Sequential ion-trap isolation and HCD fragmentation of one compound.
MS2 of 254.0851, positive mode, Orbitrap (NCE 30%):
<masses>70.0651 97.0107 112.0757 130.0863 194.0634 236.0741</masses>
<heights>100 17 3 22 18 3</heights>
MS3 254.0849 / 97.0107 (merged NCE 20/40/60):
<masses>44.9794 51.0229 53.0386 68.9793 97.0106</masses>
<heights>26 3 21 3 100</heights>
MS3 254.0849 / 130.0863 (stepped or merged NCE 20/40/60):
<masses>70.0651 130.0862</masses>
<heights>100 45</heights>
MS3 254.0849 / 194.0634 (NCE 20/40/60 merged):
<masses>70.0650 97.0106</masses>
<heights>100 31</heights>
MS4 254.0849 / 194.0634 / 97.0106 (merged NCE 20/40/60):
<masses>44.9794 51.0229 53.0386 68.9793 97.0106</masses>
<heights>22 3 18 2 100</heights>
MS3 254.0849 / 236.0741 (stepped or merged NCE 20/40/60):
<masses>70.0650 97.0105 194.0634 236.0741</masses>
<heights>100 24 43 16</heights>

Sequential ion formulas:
C12H16NO3S+, minus C7H11NO3 gives C5H5S+
C12H16NO3S+, minus C6H4OS gives C6H12NO2+
C12H16NO3S+, minus C2H4O2 gives C10H12NOS+, minus C5H7NO gives C5H5S+
C12H16NO3S+, minus H2O gives C12H14NO2S+
Q: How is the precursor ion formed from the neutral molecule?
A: [M+H]+
Q: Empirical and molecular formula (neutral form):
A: C12H15NO3S
Q: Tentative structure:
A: N1(C(=O)Cc2ccsc2)CCCC1CC(=O)O
